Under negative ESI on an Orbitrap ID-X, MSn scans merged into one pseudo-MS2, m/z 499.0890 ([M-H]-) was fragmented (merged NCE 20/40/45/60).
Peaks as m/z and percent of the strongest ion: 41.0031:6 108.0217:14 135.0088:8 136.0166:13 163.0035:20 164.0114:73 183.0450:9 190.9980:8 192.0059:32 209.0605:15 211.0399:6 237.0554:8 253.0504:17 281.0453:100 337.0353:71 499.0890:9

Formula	C24H20O12
Np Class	Shikimates and Phenylpropanoids; Coumarins; Simple coumarins
Name	demethyldaphnoretin-7-O-glucoside
Smiles	O=c1ccc2ccc(Oc3cc4cc(O)c(OC5OC(CO)C(O)C(O)C5O)cc4oc3=O)cc2o1
Reported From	Daphne oleoides
